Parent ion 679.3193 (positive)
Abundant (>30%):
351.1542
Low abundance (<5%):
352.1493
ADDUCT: [2M+Na]+
FORMULA: C16H20N6O2
FRAGMENTS: 351.1542 C16H20N6NaO2+
INSTRUMENT: Bruker timsTOF Pro 2
COLLISION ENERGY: 40 eV
CCS: 242.2
